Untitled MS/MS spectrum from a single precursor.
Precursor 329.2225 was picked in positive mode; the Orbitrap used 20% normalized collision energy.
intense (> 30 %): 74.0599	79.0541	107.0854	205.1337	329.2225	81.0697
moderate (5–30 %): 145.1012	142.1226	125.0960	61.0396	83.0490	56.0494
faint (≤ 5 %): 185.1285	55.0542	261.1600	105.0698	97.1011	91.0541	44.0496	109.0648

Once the [M+H]+ adduct is accounted for, M = 329.2225 - 1.0073 = 328.2152 Da.
11 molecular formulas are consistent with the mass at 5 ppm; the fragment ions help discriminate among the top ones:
C20H28N2O2 +0.4 ppm, 100%
C17H29FN2O3 -3.0 ppm, 82%
C15H29ClN6 +3.0 ppm, 55%
C20H28N2O2 is favoured by the fragmentation data (+0.4 ppm; RDBE 8).
Major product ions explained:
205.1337 C12H17N2O+, loss of C8H12O
145.1012 C11H13+, loss of C9H16N2O2
142.1226 C8H16NO+, loss of C12H13NO
125.0960 C8H13O+, loss of C12H16N2O
107.0854 C8H11+, loss of C12H18N2O2
81.0697 C6H9+, loss of C14H20N2O2
79.0541 C6H7+, loss of C14H22N2O2
74.0599 C3H8NO+, loss of C17H21NO
61.0396 CH5N2O+, loss of C19H24O
Interpreted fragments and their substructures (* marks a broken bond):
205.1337 *NC(=O)NC1CC(C)(C)c2ccccc21
145.1012 *C1CC(C)(C)c2ccccc21
142.1226 *NC1CCOC(C2CC2)C1
125.0960 *C1CCOC(C2CC2)C1
This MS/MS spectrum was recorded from C1(C2CC(NC(=O)NC3CC(C)(C)c4ccccc43)CCO2)CC1, which has the formula C20H28N2O2.
